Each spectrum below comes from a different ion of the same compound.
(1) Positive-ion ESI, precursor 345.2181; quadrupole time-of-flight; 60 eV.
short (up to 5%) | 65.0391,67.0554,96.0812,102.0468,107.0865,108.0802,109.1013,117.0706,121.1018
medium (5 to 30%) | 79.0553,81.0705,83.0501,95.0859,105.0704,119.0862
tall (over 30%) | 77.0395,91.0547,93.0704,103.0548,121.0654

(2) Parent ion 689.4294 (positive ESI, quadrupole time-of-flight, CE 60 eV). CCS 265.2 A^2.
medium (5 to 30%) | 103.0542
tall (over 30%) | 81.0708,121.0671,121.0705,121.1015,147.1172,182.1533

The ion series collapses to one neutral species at 344.2108 from 345.2181 as [M+H]+; 344.2111 from 689.4294 as [2M+H]+.
{"formula": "C20H28N2O3", "fragments": "from the [M+H]+ precursor, 121.0654 C8H9O+; 103.0548 C8H7+; 93.0704 C7H9+; 91.0547 C7H7+; 77.0395 C6H5+", "smiles": "c1ccc(O)cc1C(C)NC(=O)N1CC2(CCC2)C1C1CCOCC1"}
